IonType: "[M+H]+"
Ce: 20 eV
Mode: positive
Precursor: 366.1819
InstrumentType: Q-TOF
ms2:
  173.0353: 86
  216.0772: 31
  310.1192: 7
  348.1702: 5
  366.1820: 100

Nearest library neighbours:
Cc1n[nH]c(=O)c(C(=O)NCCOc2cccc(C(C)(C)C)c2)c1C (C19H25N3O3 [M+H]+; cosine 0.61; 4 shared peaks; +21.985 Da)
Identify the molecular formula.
C21H23N3O3
Assigned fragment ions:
348.1702 C21H22N3O2+; 310.1192 C17H16N3O3+; 216.0772 C11H10N3O2+; 173.0353 C9H5N2O2+
Which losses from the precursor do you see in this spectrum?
H2O (water) to 348.1702, C4H8 (butene) to 310.1192
Notes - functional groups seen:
amide, benzene ring, pyridine, pyrimidine
Predicted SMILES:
CC(C)(C)c1ccc(OCCNC(=O)c2cnc3ccccn3c2=O)cc1
